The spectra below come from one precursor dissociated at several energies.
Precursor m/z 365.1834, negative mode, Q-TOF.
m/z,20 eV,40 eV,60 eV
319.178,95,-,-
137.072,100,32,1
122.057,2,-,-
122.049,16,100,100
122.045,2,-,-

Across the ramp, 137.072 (C7H9N2O-) is the base peak at the low end and 122.049 (C6H6N2O-) at the high end.
ADDUCT	[M+HCOO]-
FRAGMENTS	319.178 C16H23N4O3-, 137.072 C7H9N2O-, 122.049 C6H6N2O-
FORMULA	C16H24N4O3
SMILES	COc1ncc(C)cc1NC(=O)NCC1CCN(C(C)=O)CC1
